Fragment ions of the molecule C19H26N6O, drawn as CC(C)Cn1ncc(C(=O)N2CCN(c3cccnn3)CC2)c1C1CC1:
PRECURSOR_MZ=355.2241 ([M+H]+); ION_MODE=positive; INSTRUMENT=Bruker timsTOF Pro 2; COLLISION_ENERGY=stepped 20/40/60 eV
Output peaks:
strong (>30%): 191.1190 [C11H15N2O+]
medium (5-30%): 80.0502 [C5H6N+] 107.0612 [C6H7N2+] 135.0563 [C7H7N2O+] 163.1238 [C10H15N2+] 355.2248 [C19H27N6O+]
